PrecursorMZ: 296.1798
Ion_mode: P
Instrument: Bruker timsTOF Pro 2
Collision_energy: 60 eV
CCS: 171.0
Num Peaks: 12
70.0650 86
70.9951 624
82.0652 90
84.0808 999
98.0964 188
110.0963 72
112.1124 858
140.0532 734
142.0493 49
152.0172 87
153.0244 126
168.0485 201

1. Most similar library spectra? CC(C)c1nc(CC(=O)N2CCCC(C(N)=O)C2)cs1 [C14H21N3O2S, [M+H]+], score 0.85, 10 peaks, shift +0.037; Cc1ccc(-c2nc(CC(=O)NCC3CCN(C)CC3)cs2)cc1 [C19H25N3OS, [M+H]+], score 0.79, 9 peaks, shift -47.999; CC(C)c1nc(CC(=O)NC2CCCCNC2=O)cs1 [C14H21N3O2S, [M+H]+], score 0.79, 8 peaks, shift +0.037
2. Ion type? [M+H]+
3. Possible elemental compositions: C15H25N3OS (+2.3 ppm), C10H20F3N7 (-2.4 ppm), C13H30NO2PS (-3.3 ppm), C17H26ClNO (+7.6 ppm), C17H23F2NO (-7.6 ppm); 16 CHNOPSFCl formulas within 10 ppm
4. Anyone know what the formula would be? C15H25N3OS
5. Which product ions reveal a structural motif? 70.0650 = pyrrolinium (proline/pyrrolidine immonium)
6. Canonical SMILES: CCN1CCCC1CNC(=O)Cc1csc(C(C)C)n1
